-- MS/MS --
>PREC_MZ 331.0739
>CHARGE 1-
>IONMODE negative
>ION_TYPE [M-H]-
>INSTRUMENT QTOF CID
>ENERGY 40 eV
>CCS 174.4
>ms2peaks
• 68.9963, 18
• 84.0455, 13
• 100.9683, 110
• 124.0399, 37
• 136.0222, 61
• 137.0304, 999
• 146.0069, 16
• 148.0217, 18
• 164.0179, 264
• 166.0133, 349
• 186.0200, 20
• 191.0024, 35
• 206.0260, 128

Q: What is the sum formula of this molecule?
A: C14H15F3N2O2S
Q: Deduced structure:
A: Cc1ccc(NC(=O)CNC(=O)C2CC2)c(SC(F)(F)F)c1
